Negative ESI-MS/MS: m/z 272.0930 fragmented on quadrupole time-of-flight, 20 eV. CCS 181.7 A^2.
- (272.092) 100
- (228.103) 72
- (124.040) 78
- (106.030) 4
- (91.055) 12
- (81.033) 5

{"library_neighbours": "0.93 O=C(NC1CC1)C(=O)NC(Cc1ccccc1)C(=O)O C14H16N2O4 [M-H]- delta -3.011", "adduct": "[M-H]-", "formula": "C15H15NO4", "neutral_losses": "CO2 (carbon dioxide) to 228.103", "groups": "carboxylic acid; amide; benzene ring; furan", "smiles": "Cc1occc1C(=O)NCCc1cccc(C(=O)O)c1", "name": "3-{2-[(2-methylfuran-3-yl)formamido]ethyl}benzoic acid"}
